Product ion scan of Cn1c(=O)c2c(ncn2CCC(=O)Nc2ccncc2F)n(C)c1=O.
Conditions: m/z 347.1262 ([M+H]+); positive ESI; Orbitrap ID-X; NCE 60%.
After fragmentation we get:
intense at m/z 55.0179 [C3H3O+], 113.0509 [C5H6FN2+], 123.0552 [C6H7N2O+], 181.0720 [C7H9N4O2+].
moderate at m/z 81.0447, 124.0505, 137.0821 [C6H9N4+], 152.0818, 178.0612 [C8H8N3O2+], 193.0720 [C8H9N4O2+], 211.0826.
faint at m/z 108.0556.
